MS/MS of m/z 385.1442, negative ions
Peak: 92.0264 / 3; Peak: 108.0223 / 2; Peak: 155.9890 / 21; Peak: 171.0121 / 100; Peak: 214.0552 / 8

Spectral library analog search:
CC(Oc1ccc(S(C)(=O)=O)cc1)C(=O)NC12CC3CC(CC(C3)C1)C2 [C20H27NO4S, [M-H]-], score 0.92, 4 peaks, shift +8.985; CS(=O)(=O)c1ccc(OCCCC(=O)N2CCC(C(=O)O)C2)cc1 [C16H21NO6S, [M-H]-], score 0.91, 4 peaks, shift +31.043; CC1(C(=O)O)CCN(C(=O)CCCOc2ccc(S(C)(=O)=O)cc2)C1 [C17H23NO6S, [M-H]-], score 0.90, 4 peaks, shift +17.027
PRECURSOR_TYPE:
[M+HCOO]-
Exact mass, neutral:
340.1457
What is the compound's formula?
C16H24N2O4S
Which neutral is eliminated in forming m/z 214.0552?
C8H13NO3
Please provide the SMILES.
CS(=O)(=O)c1ccc(OCCNC(=O)NC2CCCCC2)cc1
Which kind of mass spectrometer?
Bruker timsTOF Pro 2
CE:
40 eV
Collision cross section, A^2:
190.1
